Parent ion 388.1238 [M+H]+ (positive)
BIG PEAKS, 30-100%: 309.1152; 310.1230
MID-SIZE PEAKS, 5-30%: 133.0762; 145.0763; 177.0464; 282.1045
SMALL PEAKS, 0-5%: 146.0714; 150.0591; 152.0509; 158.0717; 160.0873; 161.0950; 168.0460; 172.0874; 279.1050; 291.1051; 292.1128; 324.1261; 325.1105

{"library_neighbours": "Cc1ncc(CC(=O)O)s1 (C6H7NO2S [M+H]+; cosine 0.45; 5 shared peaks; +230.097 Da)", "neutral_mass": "387.1165", "formula": "C18H18FN5O2S", "fragments": "310.1230 C17H15FN4O+, 309.1152 C17H14FN4O+", "smiles": "COc1cc(F)ccc1-c1ncnc(Nc2cccc(CS(C)(=N)=O)c2)n1", "name": "Atuveciclib", "instrument": "Orbitrap ID-X", "collision_energy": "NCE 30%"}
